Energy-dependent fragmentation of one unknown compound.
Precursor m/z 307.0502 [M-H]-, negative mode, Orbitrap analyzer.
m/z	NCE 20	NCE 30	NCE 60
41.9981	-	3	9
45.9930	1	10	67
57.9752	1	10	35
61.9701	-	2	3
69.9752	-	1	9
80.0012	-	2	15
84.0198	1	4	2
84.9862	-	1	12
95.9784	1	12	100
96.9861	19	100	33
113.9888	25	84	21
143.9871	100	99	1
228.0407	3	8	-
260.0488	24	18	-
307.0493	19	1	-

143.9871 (C3H2N3O2S-) dominates at low energy and 95.9784 (C3N2S-) at high energy.
1. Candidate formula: C12H12N4O4S
2. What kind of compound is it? Thiazoles
3. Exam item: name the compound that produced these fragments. AR-A014418
4. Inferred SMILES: COc1ccc(CNC(=O)Nc2ncc([N+](=O)[O-])s2)cc1
